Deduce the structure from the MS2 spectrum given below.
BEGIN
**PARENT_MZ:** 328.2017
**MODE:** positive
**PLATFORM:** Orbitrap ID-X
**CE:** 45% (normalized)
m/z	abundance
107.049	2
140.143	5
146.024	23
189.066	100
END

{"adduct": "[M+H]+", "neutral_mass": "327.1947", "fragments": "189.066 C10H9N2O2+, 140.143 C9H18N+", "formula": "C19H25N3O2", "name": "2-(decahydroisoquinolin-2-yl)-3-(2-hydroxyethyl)-3,4-dihydroquinazolin-4-one", "smiles": "O=c1c2ccccc2nc(N2CCC3CCCCC3C2)n1CCO"}
